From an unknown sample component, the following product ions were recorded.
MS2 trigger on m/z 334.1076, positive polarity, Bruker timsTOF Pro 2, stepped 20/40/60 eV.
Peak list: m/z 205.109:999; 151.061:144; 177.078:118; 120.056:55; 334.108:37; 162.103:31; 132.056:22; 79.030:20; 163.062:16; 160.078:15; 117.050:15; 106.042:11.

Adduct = [M+H]+
Formula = C15H16ClN5O2
Smiles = C1CC(Oc2ccc(Cl)cn2)CN(c2ccc(C(N)=O)nn2)C1
Name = 6-{3-[(5-chloropyridin-2-yl)oxy]piperidin-1-yl}pyridazine-3-carboxamide
